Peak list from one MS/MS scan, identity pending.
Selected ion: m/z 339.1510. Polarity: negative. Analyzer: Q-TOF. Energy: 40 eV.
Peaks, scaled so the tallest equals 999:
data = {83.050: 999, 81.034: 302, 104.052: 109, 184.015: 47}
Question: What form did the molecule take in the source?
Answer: [M-H]-
Question: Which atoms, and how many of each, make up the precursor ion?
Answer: C20H20FN2O2-
Question: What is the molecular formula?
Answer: C20H21FN2O2
Question: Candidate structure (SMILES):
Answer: c1(F)ccc(NC(=O)C(c2ccccc2)N2CCCCC2=O)c(C)c1
